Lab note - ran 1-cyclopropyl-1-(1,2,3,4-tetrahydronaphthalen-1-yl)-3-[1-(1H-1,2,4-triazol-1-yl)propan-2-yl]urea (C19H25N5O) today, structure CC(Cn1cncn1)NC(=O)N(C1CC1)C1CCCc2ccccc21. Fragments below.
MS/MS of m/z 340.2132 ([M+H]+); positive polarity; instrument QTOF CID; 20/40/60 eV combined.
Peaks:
141.1026 1000 (C7H13N2O+)
131.0859 392 (C10H11+)
271.1808 203 (C17H23N2O+)
91.0547 96 (C7H7+)
210.1353 89 (C9H16N5O+)
127.0983 58 (C5H11N4+)
84.0449 24 (C4H6NO+)
129.0703 22 (C10H9+)
153.0775 22 (C6H9N4O+)
116.0624 21 (C9H8+)
